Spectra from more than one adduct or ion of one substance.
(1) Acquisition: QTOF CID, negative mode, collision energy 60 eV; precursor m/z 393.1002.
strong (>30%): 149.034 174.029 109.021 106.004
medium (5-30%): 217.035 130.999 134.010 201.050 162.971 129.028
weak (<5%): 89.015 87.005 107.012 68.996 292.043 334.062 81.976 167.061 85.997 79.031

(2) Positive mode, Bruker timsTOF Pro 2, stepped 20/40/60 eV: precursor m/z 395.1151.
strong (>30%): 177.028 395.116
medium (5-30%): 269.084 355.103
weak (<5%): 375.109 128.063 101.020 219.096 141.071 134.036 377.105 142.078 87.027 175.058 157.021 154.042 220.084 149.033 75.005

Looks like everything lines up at 394.1075 from 393.1002 as [M-H]-, 394.1078 from 395.1151 as [M+H]+ neutral.
formula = C18H17F3N4OS
fragments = from the [M-H]- precursor, 201.050 C11H9N2S-; 174.029 C6H3F3N3-; 149.034 C5H4F3N2-; 109.021 C5H2FN2-; 89.015 C5HN2-
smiles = CC(C)c1sc(NC(=O)c2cn(C)nc2C(F)(F)F)nc1-c1ccccc1
name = 1-methyl-N-[4-phenyl-5-(propan-2-yl)-1,3-thiazol-2-yl]-3-(trifluoromethyl)-1H-pyrazole-4-carboxamide
